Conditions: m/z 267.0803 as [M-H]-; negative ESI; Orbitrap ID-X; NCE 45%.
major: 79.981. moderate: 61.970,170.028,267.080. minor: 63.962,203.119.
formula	C12H16N2O3S
smiles	Cc1ccc(S(N)(=O)=O)c(C(=O)NCC2CC2)c1
